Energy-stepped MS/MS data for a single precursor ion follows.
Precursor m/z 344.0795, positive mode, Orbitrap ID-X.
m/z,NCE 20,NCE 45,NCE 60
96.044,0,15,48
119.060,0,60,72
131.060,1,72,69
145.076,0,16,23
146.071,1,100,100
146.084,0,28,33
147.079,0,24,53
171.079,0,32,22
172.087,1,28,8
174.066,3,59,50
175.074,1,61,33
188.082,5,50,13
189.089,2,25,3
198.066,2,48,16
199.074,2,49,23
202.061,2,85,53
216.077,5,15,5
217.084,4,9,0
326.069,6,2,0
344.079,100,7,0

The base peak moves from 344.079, C17H15ClN3O3+, at the lowest energy to 146.071, C8H8N3+, at the highest.
How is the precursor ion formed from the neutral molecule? [M+H]+
What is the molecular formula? C17H14ClN3O3
Translate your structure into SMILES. Cc1nc2ccccn2c(=O)c1NC(=O)COc1ccc(Cl)cc1
